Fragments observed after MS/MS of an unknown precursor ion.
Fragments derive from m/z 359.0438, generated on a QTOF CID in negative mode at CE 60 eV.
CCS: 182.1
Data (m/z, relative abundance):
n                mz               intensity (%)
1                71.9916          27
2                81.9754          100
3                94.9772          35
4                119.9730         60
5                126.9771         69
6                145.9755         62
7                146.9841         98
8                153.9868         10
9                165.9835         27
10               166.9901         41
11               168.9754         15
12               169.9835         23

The [M-H]- assignment implies a neutral mass of 359.0438 + 1.0073 = 360.0511 Da.
formula_candidates=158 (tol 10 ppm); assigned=C13H11F3N4O3S; error=+1.9 ppm; rdbe=9
Going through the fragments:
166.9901 C4H2F3N2S-, loss of C9H8N2O3
165.9835 C6H2N2O2S-, loss of C7H8F3N2O
145.9755 C4F2N2S-, loss of C9H10FN2O3
126.9771 C4FN2S-, loss of C9H10F2N2O3
81.9754 C3NS-, loss of C10H10F3N3O3
For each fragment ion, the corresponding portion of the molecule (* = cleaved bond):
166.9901 *Nc1nc(C(F)(F)F)cs1
81.9754 *c1csc(*)n1
The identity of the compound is COc1ncccc1CNC(=O)C(=O)Nc1nc(C(F)(F)F)cs1, formula C13H11F3N4O3S.
